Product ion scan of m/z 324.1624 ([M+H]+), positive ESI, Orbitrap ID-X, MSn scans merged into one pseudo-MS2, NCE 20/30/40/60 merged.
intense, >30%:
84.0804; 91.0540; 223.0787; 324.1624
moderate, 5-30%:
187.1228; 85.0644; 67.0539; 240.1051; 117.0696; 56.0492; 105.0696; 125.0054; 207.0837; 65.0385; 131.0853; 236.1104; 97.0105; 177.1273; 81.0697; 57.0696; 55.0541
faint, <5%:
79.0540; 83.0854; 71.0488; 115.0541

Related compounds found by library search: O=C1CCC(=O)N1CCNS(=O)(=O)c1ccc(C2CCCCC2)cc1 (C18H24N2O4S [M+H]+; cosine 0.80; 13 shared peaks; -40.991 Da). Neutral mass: 323.1555. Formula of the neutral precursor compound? C17H25NO3S. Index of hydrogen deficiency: 6. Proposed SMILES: O=S(=O)(NCC1CCCO1)c1ccc(C2CCCCC2)cc1.
